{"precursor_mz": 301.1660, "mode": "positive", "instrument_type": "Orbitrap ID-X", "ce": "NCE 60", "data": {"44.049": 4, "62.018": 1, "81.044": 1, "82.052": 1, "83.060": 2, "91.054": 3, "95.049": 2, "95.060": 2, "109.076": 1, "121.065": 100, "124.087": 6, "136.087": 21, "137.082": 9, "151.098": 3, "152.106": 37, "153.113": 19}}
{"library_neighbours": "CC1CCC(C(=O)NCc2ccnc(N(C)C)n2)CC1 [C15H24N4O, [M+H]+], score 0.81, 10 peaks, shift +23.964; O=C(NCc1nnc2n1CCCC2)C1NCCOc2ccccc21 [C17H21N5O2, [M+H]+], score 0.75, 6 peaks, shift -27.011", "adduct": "[M+H]+", "formula": "C16H20N4O2", "fragments": "152.106 C7H12N4+; 136.087 C7H10N3+; 121.065 C8H9O+", "smiles": "c1(CC(=O)NCc2ccnc(N(C)C)n2)ccc(OC)cc1"}
